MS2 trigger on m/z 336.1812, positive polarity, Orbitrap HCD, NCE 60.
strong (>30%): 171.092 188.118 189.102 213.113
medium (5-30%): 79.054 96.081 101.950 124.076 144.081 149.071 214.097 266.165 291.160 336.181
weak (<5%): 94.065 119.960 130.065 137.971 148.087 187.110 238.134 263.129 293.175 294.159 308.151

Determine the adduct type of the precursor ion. [M+H]+
Candidate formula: C19H21N5O
Count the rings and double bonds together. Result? 12
Likely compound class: Organoheterocyclic compounds > Diazanaphthalenes > Benzodiazines
Structure, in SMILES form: Cc1cc(C)c2nc(Nc3nc(=O)c4c([nH]3)CCCC4)nc(C)c2c1
